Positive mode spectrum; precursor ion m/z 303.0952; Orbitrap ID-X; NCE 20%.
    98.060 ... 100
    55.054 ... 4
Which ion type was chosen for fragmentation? [M+H]+
Molecular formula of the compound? C13H13F3N2O3
Major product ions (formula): 98.060 C5H8NO+, 55.054 C4H7+
Present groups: urea; benzene ring; pyrrolidine; trifluoromethyl
Assigned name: N-[2-(trifluoromethyl)-1,3-benzodioxol-2-yl]pyrrolidine-1-carboxamide
Resolved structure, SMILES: O=C(NC1(C(F)(F)F)Oc2ccccc2O1)N1CCCC1
